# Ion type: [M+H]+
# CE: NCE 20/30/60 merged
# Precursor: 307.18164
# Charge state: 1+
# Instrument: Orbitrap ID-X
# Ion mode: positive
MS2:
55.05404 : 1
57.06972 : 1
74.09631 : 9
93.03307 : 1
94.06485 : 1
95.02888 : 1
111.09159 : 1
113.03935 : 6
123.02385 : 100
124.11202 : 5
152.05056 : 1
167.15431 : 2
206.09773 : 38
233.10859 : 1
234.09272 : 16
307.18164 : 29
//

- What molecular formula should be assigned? C17H23FN2O2
- Structure, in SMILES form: CCCCNC(=O)C1CCN(C(=O)c2ccccc2F)CC1
